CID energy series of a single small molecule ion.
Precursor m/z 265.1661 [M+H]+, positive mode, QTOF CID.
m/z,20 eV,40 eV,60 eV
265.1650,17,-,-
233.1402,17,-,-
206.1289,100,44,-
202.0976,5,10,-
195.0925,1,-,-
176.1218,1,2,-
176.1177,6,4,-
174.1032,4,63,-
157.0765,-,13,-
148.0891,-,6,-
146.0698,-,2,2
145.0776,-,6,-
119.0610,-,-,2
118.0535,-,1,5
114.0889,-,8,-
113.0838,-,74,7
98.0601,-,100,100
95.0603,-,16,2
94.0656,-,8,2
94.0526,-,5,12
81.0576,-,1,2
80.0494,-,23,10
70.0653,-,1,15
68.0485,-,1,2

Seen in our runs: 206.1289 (C11H16N3O+) tops the low-energy scan, 98.0601 (C5H8NO+) tops the high-energy scan.
1. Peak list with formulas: 233.1402 C12H17N4O+; 206.1289 C11H16N3O+; 174.1032 C10H12N3+; 157.0765 C10H9N2+; 98.0601 C5H8NO+; 95.0603 C5H7N2+; 94.0526 C5H6N2+; 80.0494 C5H6N+
2. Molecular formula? C13H20N4O2
3. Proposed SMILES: C1CCC(COC)(C(=O)NC)N1Cc1ncccn1
